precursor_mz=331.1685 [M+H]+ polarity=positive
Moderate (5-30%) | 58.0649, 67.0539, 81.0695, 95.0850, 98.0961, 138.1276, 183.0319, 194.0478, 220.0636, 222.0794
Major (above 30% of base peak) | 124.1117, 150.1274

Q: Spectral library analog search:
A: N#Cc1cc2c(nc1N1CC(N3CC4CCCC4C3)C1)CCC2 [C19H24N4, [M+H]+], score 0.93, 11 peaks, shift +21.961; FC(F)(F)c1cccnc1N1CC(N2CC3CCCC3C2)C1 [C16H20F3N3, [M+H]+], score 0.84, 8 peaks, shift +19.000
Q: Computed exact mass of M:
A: 330.1611
Q: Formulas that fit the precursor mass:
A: C18H23ClN4 (+0.3 ppm), C13H20F2N6O2 (-1.1 ppm), C18H22F4O (+1.7 ppm), C15H23F5O2 (-1.8 ppm), C16H27FN2S2 (+3.8 ppm); 22 CHNOPSFCl formulas within 5 ppm
Q: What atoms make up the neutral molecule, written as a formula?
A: C18H23ClN4
Q: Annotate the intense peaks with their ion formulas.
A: 222.0794 C11H13ClN3+; 220.0636 C11H11ClN3+; 194.0478 C9H9ClN3+; 150.1274 C10H16N+; 124.1117 C8H14N+; 95.0850 C7H11+; 81.0695 C6H9+; 58.0649 C3H8N+
Q: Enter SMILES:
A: Cc1nc(N2CC(N3CC4CCCC4C3)C2)c(C#N)c(C)c1Cl
Q: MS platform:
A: Orbitrap ID-X
Q: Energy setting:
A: NCE 60%
